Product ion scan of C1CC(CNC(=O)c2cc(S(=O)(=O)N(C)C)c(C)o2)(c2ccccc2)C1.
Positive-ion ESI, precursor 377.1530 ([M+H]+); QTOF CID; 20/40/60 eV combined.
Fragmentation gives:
<pre>
91.055/100
377.154/81
233.060/43
145.102/29
216.033/13
140.035/4
172.991/4
188.002/4
117.071/3
</pre>
CCS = 192.2
